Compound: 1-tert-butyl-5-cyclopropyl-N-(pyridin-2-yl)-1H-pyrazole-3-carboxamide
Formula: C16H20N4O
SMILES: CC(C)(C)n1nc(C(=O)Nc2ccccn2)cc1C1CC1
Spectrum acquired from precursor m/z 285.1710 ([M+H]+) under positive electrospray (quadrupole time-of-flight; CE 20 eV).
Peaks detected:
95.0612 6
135.0560 18
191.1188 10
211.0987 4
229.1092 100
285.1720 35
